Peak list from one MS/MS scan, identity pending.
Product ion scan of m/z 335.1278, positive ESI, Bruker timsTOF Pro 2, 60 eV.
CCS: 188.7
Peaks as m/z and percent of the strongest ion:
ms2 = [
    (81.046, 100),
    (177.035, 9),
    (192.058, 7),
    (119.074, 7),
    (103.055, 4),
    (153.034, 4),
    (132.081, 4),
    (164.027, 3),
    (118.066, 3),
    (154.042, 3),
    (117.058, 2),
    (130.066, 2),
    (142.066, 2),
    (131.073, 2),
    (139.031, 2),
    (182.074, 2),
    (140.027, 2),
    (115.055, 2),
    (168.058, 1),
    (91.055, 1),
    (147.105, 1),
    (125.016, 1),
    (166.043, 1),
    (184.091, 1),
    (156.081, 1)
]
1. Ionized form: [M+H]+
2. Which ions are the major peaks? 192.058 C11H11ClN+, 119.074 C8H9N+, 81.046 C4H5N2+
3. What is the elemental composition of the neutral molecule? C16H19ClN4O2
4. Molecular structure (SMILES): CCc1ccc(Cl)c(CC)c1NC(=O)C(=O)NCc1cc[nH]n1
